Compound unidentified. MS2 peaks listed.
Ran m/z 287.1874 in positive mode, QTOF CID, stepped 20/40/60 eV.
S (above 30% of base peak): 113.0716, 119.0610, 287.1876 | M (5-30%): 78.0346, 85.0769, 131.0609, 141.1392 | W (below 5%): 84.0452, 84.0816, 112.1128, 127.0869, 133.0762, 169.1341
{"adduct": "[M+H]+", "formula": "C16H22N4O", "smiles": "CC(C)CC1C(=O)NCCN1Cc1cnc2ccccn12"}
